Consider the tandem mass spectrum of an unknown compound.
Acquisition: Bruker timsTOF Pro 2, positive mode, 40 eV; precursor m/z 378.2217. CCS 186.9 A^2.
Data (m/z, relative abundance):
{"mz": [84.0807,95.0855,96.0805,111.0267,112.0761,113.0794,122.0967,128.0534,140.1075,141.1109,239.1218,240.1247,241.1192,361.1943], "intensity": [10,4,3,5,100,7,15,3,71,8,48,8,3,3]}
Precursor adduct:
[M+H]+
Best-fit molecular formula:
C20H31N3O2S
Structure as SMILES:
c1ccc(CCNC(=O)C2CCN(C(=O)CCC3CCNCC3)CC2)s1
